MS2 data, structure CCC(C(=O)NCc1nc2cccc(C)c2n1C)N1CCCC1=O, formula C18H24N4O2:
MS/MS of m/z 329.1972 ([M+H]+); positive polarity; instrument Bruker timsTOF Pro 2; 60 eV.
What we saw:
69.034 224
91.054 127
98.097 209
106.066 94
117.057 213
126.092 839
144.068 162
159.092 999
Collision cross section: 177.9
